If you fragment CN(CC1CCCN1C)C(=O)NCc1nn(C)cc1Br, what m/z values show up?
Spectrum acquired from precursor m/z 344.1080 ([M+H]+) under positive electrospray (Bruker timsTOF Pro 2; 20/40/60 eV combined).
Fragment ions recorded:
(344.1094, 25) (172.9713, 11) (155.1181, 8) (129.1392, 72) (98.0970, 100) (96.0810, 4) (70.0661, 3)
